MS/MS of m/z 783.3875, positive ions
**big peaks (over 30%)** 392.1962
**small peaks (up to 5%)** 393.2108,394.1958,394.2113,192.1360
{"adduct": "[2M+H]+", "formula": "C23H25N3O3", "smiles": "c1(=O)[nH]c(CCC(=O)N2CCC(Oc3ccc(C)cc3)CC2)nc2ccccc12", "instrument": "Bruker timsTOF Pro 2", "collision_energy": "20 eV", "ccs": "284.4"}
